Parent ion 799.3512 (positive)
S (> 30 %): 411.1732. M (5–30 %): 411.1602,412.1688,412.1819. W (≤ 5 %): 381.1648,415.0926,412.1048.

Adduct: [2M+Na]+
Neutral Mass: 388.1821
Formula: C21H28N2O3S
Instrument: Bruker timsTOF Pro 2
Collision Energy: 60 eV
Ccs: 285.9
